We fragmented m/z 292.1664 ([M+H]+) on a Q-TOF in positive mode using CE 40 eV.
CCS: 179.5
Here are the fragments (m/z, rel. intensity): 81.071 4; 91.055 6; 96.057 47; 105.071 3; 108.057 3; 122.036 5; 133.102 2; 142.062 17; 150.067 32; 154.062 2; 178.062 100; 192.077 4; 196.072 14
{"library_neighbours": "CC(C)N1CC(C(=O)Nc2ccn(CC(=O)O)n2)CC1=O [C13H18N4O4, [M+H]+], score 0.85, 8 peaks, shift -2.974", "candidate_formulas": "C8H21N9OS (+0.5 ppm), C15H21N3O3 (+2.9 ppm), C13H18FN7 (-5.7 ppm), C10H19F2N7O (-9.6 ppm); 15 CHNOPSFCl formulas within 10 ppm", "formula": "C15H21N3O3", "fragments": "178.062 C8H8N3O2+, 150.067 C7H8N3O+, 96.057 C4H6N3+", "rdbe": "7", "name": "2-[3-(2-cyclohexylcyclopropaneamido)-1H-pyrazol-1-yl]acetic acid", "smiles": "O=C(O)Cn1ccc(NC(=O)C2CC2C2CCCCC2)n1"}
